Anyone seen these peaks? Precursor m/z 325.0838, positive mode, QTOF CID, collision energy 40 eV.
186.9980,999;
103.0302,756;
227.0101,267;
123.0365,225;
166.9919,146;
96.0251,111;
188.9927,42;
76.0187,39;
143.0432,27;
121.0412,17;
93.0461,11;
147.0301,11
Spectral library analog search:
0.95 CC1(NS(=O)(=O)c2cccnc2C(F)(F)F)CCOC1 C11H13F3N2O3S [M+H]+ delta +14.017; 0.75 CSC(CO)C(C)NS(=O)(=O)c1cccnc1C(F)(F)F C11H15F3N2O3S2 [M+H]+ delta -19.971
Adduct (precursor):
[M+H]+
Composition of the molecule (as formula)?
C12H15F3N2O3S
Best-matching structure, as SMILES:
CC1(NS(=O)(=O)c2cccnc2C(F)(F)F)CCOCC1
